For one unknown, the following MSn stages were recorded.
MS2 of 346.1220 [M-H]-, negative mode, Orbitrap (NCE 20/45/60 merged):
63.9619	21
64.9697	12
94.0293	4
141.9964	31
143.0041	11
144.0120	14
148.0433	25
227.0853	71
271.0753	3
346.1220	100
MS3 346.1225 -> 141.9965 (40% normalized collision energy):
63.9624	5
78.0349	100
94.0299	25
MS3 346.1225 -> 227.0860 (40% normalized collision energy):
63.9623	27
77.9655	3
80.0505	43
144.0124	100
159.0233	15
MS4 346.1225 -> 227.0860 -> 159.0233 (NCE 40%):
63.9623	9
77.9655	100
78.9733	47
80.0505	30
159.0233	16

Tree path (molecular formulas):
C17H20N3O3S- -(C12H16N2O)-> C5H4NO2S-
C17H20N3O3S- -(C7H5NO)-> C10H15N2O2S- -(C5H8)-> C5H7N2O2S-
formula: C17H21N3O3S
smiles: Cn1cc(S(=O)(=O)N2CCCCC2)cc1C(=O)Nc1ccccc1
name: 1-METHYL-N-PHENYL-4-(PIPERIDINE-1-SULFONYL)-1H-PYRROLE-2-CARBOXAMIDE
